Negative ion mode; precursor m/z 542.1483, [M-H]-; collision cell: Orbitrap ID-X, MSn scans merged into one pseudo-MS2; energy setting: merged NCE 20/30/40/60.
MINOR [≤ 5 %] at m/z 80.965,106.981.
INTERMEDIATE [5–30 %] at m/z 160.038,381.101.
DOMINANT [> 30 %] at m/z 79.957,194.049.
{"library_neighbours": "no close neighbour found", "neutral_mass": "543.1552", "formula": "C26H24F3N5O3S", "smiles": "NS(=O)(=O)c1ccc(-n2nc(CCCNC(=O)Nc3ccc(C(F)(F)F)cc3)cc2-c2ccccc2)cc1", "name": "PTUPB"}
